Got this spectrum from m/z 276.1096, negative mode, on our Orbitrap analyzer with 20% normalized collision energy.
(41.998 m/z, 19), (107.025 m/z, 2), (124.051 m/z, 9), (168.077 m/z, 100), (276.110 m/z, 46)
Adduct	[M-H]-
Neutral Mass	277.1175
Formula	C12H15N5O3
Fragments	168.077 C7H10N3O2-; 124.051 C5H6N3O-; 41.998 CNO-
Diagnostic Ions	41.998 = cyanate
Smiles	O=C(Cc1ccn[nH]1)N1CCC(c2n[nH]c(=O)o2)CC1
